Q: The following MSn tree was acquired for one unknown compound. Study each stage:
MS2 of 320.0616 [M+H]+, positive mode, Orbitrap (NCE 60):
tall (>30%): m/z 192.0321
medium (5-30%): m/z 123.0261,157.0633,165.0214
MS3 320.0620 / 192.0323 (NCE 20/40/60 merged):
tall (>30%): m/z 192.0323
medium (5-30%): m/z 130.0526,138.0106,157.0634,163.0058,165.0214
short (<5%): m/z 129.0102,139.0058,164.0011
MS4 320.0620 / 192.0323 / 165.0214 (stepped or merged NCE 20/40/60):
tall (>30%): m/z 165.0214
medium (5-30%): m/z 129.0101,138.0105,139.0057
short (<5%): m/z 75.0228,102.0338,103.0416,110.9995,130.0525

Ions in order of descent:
C15H15ClN3OS+, minus C6H8OS gives C9H7ClN3+, minus CHN gives C8H6ClN2+
Formula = C15H14ClN3OS
Smiles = OC(CCNc1ncnc2ccc(Cl)cc12)c1ccsc1
